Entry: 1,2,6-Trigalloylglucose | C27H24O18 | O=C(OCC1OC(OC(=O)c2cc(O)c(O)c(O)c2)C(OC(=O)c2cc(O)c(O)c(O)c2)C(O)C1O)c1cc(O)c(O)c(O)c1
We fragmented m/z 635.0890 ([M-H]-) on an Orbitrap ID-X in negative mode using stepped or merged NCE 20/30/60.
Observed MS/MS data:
(71.013 7) (107.013 9) (123.009 16) (124.016 15) (125.024 88) (151.003 9) (168.006 7) (169.014 100) (211.025 7) (313.056 28) (465.067 28)
